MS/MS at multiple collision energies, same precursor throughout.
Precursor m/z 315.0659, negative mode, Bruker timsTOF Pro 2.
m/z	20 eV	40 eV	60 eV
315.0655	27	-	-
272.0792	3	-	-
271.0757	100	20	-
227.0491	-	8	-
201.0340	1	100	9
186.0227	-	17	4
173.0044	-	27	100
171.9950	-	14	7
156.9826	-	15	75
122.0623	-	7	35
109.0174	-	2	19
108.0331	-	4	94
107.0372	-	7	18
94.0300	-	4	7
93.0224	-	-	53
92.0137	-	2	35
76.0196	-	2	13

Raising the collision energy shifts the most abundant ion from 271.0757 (C11H15N2O4S-) to 173.0044 (C5H5N2O3S-).
Which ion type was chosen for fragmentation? [M-H]-. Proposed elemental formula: C12H16N2O6S. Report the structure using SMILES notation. CCOc1ccc(S(=O)(=O)N2CCOC(C(=O)O)C2)cn1.
